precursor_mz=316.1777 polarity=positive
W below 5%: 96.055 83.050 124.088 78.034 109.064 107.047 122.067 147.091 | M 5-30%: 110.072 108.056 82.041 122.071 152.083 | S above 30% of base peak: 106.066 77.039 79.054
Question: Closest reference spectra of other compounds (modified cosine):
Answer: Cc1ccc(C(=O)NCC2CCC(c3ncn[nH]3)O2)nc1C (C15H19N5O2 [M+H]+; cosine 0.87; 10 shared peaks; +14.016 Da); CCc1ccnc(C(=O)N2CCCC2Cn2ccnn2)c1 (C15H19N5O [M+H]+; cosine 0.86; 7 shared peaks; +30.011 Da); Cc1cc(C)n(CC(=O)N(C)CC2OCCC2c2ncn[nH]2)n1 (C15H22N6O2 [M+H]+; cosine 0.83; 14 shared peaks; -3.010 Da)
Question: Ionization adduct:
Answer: [M+H]+
Question: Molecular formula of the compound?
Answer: C16H21N5O2
Question: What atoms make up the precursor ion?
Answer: C16H22N5O2+
Question: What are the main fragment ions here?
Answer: 110.072 C5H8N3+, 106.066 C7H8N+, 77.039 C6H5+
Question: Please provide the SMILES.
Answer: Cc1ccc(C(=O)N(C)CC2OCCC2c2ncn[nH]2)nc1C
Question: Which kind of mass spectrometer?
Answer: Bruker timsTOF Pro 2
Question: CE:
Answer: 60 eV
Question: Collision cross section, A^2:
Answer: 168.5
